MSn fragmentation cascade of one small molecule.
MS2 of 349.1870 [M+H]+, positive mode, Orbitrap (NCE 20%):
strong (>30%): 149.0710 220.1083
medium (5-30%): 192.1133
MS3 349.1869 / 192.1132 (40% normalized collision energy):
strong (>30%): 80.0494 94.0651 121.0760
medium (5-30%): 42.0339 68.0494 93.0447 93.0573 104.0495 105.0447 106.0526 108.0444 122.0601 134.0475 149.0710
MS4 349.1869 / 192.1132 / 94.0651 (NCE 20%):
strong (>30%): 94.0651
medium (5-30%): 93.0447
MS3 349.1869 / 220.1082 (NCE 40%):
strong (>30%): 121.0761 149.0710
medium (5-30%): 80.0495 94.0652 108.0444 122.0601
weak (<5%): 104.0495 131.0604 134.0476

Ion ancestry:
C17H25N4O4+, minus C7H11NO3 gives C10H14N3O+, minus C4H6N2O gives C6H8N+
C17H25N4O4+, minus C6H11NO2 gives C11H14N3O2+
Provide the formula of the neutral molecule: C17H24N4O4
Translate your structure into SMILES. CN(CC(=O)N1CCCC(C(=O)O)C1)C(=O)C1CC1c1cnn(C)c1
